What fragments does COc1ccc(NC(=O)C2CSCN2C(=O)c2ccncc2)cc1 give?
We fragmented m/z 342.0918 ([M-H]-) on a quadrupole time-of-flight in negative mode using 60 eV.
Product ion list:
# MZ  Rel. Int. [%]  Annotation
78.035  34  C5H4N-
84.976  58  C3HOS-
107.037  100  C6H5NO-
120.047  2  C7H6NO-
134.025  31  C7H4NO2-
138.001  2
147.056  11  C8H7N2O-
212.058  5  C12H8N2O2-
CCS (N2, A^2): 182.3
